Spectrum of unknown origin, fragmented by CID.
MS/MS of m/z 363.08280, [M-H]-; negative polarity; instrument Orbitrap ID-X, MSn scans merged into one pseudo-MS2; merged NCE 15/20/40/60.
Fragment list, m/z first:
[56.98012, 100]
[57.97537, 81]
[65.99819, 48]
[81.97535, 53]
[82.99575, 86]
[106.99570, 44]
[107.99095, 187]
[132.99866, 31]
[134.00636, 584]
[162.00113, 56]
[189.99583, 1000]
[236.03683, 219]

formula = C17H20N2O3S2
smiles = CCOC(=O)c1c(-c2ccco2)csc1NC(=S)NC1CCCC1
